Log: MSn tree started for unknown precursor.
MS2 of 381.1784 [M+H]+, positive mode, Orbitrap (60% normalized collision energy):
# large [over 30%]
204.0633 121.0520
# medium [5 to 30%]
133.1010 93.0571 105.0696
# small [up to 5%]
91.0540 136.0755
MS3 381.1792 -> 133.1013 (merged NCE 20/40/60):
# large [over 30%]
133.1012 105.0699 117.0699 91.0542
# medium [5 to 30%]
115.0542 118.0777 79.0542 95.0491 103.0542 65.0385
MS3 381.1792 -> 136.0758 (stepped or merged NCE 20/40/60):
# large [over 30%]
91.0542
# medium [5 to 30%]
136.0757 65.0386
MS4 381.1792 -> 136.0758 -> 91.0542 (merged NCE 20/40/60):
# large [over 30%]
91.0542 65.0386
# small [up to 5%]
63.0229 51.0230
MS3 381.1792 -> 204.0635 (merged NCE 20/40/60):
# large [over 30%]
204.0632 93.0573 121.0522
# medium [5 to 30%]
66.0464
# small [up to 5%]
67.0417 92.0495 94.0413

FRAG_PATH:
C20H24F3N2O2+ -(C10H11F3N2O2)-> C10H13+
C20H24F3N2O2+ -(C12H14F3NO)-> C8H10NO+ -(CH3NO)-> C7H7+
C20H24F3N2O2+ -(C11H15NO)-> C9H9F3NO+
Question: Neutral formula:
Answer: C20H23F3N2O2
Question: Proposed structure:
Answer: CC(C)c1ccc(CC(=O)NC(C)c2ccc(OCC(F)(F)F)cn2)cc1
